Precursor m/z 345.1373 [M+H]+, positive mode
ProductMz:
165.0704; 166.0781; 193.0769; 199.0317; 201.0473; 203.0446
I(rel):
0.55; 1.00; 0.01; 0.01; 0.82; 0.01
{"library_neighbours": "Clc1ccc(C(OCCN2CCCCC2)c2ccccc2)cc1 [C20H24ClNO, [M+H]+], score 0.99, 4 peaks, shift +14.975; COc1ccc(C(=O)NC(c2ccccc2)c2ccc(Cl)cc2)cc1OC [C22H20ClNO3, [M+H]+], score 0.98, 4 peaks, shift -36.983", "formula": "C19H21ClN2O2", "fragments": "201.0473 C13H10Cl+, 166.0781 C13H10+, 165.0704 C13H9+", "smiles": "N1(C(c2ccccc2)c2ccccc2Cl)CCN(CC(=O)O)CC1", "instrument": "Bruker timsTOF Pro 2", "collision_energy": "40 eV", "ccs": "179.5"}
